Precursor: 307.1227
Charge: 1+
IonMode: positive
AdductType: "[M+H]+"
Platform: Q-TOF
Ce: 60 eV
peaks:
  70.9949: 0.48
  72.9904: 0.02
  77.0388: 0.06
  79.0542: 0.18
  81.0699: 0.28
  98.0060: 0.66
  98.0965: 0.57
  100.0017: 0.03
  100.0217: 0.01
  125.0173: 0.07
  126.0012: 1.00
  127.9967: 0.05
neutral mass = 306.1150
formula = C14H18N4O2S
fragments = 98.0965 C6H12N+; 98.0060 C4H4NS+; 81.0699 C6H9+
rdbe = 8
groups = amide, thiazole
smiles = CC(=O)NC1(c2noc(-c3scnc3C)n2)CCCCC1
